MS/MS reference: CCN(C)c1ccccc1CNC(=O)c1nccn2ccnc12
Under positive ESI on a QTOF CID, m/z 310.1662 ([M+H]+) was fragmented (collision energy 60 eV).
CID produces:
HIGH, >30% | 91.0545 [C7H7+], 118.0655 [C8H8N+], 120.0810 [C8H10N+]
MID, 5-30% | 77.0387 [C6H5+], 93.0701 [C7H9+], 132.0808 [C9H10N+], 133.0889 [C9H11N+], 148.1121 [C10H14N+]
LOW, <5% | 65.0386, 79.0551 [C6H7+], 105.0696 [C8H9+], 106.0660 [C7H8N+]
